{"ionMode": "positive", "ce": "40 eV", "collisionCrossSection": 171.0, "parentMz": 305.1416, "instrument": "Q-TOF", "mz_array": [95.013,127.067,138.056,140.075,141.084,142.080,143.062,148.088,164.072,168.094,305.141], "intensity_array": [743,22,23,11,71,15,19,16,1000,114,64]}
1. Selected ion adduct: [M+H]+
2. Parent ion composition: C15H18FN4O2+
3. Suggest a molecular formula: C15H17FN4O2
4. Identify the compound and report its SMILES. Cc1nc(C)c(F)c(N2CCN(C(=O)c3ccco3)CC2)n1
